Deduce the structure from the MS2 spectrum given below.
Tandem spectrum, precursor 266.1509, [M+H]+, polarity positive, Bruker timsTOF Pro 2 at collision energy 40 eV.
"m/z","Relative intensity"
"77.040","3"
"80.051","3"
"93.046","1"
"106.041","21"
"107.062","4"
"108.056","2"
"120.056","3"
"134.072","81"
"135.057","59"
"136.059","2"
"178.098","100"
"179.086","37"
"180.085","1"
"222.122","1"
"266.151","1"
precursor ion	C13H20N3O3+
formula	C13H19N3O3
smiles	CC1Cc2c(C(=O)NC3(C)COC3)n[nH]c2C(C)O1
name	rac-(5R,7S)-5,7-dimethyl-N-(3-methyloxetan-3-yl)-1H,4H,5H,7H-pyrano[3,4-c]pyrazole-3-carboxamide
